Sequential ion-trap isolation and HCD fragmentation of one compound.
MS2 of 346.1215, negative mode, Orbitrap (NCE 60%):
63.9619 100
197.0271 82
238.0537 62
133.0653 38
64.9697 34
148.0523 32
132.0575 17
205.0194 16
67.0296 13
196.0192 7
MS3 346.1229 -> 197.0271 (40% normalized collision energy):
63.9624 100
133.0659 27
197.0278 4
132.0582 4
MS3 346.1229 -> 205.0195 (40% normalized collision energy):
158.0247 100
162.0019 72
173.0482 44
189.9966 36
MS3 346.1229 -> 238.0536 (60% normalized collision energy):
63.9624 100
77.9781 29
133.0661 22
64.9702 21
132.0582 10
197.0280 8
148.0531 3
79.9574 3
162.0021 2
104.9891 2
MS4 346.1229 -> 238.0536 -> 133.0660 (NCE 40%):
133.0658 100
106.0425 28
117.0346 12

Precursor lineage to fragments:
C17H20N3O3S- -(C8H11N3)-> C9H9O3S-
C17H20N3O3S- -(C7H13N2O)-> C10H7NO2S-
C17H20N3O3S- -(C6H8N2)-> C11H12NO3S- -(C2H3NO2S)-> C9H9O-
{"adduct": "[M-H]-", "formula": "C17H21N3O3S", "smiles": "CC1Cc2cc(S(=O)(=O)NC3CC(Cn4cccn4)C3)ccc2O1"}
